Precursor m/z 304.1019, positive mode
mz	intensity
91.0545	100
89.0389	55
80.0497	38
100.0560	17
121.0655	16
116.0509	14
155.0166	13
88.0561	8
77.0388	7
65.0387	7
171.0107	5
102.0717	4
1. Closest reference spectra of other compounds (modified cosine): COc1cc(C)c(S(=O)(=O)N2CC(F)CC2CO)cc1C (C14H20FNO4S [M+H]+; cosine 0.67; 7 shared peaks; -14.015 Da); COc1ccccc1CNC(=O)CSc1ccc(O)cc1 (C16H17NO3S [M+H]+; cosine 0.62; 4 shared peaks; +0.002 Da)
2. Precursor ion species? [M+H]+
3. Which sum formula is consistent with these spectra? C13H18FNO4S
4. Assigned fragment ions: 155.0166 C7H7O2S+, 116.0509 C5H7FNO+, 100.0560 C5H7FN+, 91.0545 C7H7+, 89.0389 C7H5+, 88.0561 C4H7FN+, 80.0497 C5H6N+, 77.0388 C6H5+
5. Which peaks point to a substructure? 91.0545 = benzyl/tropylium, 77.0388 = phenyl
6. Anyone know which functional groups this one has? alcohol, methoxy, sulfonamide, benzene ring, pyrrolidine
7. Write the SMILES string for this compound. c1ccc(COC)cc1S(=O)(=O)N1CC(F)CC1CO
8. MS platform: Bruker timsTOF Pro 2
9. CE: 40 eV
10. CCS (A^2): 162.5
